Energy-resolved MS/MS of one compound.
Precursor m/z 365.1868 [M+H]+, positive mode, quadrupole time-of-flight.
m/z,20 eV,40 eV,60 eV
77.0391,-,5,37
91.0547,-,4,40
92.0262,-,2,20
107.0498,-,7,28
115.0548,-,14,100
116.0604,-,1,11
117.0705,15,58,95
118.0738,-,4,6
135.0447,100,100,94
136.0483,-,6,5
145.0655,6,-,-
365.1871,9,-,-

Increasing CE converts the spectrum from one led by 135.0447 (C8H7O2+) to one led by 115.0548 (C9H7+).
FRAGMENTS: 135.0447 C8H7O2+; 117.0705 C9H9+; 115.0548 C9H7+; 107.0498 C7H7O+; 92.0262 C6H4O+; 91.0547 C7H7+; 77.0391 C6H5+
FORMULA: C22H24N2O3
NAME: 1-(4-methoxybenzoyl)-4-(1-phenylcyclopropanecarbonyl)piperazine
SMILES: COc1ccc(C(=O)N2CCN(C(=O)C3(c4ccccc4)CC3)CC2)cc1
